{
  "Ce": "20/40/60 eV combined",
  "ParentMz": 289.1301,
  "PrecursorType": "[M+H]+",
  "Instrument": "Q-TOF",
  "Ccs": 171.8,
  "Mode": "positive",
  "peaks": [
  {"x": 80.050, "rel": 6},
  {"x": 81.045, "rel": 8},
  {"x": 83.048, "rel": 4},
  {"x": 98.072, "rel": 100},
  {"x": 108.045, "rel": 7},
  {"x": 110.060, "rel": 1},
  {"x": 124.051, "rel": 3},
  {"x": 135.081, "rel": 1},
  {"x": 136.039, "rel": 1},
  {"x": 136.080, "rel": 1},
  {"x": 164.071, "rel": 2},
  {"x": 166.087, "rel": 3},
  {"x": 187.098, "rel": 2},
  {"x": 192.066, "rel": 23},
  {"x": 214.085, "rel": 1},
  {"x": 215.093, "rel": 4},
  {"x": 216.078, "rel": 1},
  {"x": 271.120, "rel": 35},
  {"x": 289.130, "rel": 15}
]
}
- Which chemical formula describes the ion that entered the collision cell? C14H17N4O3+
- Peak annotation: 271.120 C14H15N4O2+, 192.066 C10H10NO3+, 108.045 C6H6NO+, 98.072 C4H8N3+, 81.045 C4H5N2+
- Neutral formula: C14H16N4O3
- Annotated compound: 2-hydroxy-N-(1-methyl-1H-pyrazol-3-yl)-5-propanamidobenzamide
- Elucidated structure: CCC(=O)Nc1ccc(O)c(C(=O)Nc2ccn(C)n2)c1
